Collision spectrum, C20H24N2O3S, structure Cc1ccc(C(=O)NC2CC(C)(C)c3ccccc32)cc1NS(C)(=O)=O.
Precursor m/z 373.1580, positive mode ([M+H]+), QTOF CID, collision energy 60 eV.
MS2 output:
**30-100%** 145.1018 [C11H13+]; 130.0782 [C10H10+]; 117.0707 [C9H9+]; 105.0705 [C8H9+]; 91.0550 [C7H7+]
**5-30%** 149.0718 [C8H9N2O+]; 143.0863 [C11H11+]; 129.0703 [C10H9+]; 128.0626 [C10H8+]; 121.0766 [C7H9N2+]; 116.0620 [C9H8+]; 115.0547 [C9H7+]; 106.0657 [C7H8N+]; 105.0579 [C7H7N+]; 103.0549 [C8H7+]
**0-5%** 104.0518; 77.0390 [C6H5+]
CCS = 194.4
